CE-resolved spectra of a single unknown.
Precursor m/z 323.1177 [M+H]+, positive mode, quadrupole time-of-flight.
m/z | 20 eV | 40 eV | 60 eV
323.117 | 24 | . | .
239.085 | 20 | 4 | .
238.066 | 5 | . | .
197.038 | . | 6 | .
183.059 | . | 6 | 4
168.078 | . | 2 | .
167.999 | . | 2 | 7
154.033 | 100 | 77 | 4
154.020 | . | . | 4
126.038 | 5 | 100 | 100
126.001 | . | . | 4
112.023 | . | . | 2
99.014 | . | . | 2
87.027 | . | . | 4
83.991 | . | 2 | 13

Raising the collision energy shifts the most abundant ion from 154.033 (C7H8NOS+) to 126.038 (C6H8NS+).
Major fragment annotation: 239.085 C11H15N2O2S+, 154.033 C7H8NOS+, 126.038 C6H8NS+, 83.991 C3H2NS+. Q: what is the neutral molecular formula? C14H18N4O3S. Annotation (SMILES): CCCc1ncc(C(=O)N2CCOCC2c2nnc(C)o2)s1.
